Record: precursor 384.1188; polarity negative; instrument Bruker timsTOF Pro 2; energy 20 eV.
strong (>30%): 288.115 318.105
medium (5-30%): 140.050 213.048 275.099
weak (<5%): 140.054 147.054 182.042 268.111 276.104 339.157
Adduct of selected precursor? [M+HCOO]-. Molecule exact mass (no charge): 339.1195. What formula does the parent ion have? C17H17F3N3O4-. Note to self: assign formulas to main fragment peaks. 318.105 C16H14F2N3O2-; 288.115 C15H15FN3O2-; 213.048 C9H7F2N2O2-. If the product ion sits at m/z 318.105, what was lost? CH3FO2. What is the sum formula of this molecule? C16H16F3N3O2. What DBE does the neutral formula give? 9. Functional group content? urea; benzene ring; pyridine; aryl fluoride. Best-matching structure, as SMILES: Cc1ccncc1CNC(=O)NCc1c(F)cccc1OC(F)F.
